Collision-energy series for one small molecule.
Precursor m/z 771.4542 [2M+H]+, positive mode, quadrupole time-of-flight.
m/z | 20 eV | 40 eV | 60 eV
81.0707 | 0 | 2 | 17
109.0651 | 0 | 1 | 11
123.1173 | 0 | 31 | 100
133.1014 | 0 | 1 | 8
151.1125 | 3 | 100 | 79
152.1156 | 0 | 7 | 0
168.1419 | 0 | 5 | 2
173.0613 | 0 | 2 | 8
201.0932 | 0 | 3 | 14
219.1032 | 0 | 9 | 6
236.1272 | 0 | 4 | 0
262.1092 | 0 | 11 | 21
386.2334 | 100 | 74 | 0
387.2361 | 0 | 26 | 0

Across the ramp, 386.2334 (C23H32NO4+) is the base peak at the low end and 123.1173 (C9H15+) at the high end.
{"formula": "C23H31NO4", "smiles": "CC(C)=CC1C(C(=O)NCC2(c3ccc4c(c3)OCO4)CCOCC2)C1(C)C"}
